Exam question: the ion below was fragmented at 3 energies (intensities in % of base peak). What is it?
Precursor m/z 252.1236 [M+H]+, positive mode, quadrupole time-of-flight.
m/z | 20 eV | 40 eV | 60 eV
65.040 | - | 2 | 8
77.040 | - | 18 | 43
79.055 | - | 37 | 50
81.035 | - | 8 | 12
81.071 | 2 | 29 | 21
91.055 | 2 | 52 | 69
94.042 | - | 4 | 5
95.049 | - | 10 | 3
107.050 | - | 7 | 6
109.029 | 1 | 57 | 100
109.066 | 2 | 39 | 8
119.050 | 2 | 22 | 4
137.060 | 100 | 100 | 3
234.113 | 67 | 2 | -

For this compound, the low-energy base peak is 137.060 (C8H9O2+) and the high-energy base peak is 109.029 (C6H5O2+).
Formula	C13H17NO4
Smiles	CC(C)c1ccoc1C(=O)NC1CC(C(=O)O)C1
